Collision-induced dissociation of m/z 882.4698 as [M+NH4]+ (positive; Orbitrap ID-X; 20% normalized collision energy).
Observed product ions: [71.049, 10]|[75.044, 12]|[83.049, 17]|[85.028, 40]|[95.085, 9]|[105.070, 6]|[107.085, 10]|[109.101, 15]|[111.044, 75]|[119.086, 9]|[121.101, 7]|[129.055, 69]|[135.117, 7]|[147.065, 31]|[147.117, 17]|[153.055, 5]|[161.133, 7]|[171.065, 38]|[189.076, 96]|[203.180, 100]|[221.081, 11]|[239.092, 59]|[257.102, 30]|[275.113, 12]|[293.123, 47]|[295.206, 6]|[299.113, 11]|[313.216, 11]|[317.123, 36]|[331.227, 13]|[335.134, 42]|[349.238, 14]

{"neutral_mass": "864.4355", "precursor_ion": "C41H72NO19+", "fragments": "203.180 C15H23+, 189.076 C8H13O5+, 111.044 C6H7O2+", "formula": "C41H68O19", "rdbe": "8", "class": "Prenol lipids / Terpene glycosides", "groups": "ester, alcohol", "smiles": "C=CC(C)(O)CCC=C(C)CCC=C(C)COC1OC(C)C(OC2OC(C)C(OC3OC(C)C(OC4OC(C)C(OC(C)=O)C(O)C4O)C(O)C3O)C(O)C2O)C(O)C1O"}
